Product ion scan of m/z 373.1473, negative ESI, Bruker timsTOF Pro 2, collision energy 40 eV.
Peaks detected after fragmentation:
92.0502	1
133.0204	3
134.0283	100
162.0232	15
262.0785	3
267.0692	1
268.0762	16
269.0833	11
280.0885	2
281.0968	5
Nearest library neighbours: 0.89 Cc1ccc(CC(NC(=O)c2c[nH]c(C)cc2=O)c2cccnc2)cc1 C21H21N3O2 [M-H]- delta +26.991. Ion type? [M-H]-. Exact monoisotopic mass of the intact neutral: 374.1543. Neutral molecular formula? C22H19FN4O. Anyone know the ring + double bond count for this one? 15. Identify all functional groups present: amide; benzene ring; pyridine; imidazole; aryl fluoride. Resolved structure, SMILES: Cc1ccccc1CN(Cc1cccnc1)C(=O)c1cc(F)cc2[nH]cnc12.
